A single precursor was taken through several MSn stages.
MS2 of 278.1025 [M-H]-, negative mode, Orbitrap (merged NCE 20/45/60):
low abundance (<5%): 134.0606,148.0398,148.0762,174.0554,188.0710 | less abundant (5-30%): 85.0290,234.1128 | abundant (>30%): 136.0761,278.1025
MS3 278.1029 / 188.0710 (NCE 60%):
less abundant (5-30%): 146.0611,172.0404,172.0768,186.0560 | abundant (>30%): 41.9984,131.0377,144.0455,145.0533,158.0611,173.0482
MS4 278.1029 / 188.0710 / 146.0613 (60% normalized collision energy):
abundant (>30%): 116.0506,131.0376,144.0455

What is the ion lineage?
C14H16NO5-, minus C3H6O3 gives C11H10NO2-, minus C2H2O gives C9H8NO-
formula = C14H17NO5
smiles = Cc1ccc(NC(=O)C2CCC(C(=O)O)O2)c(C)c1O
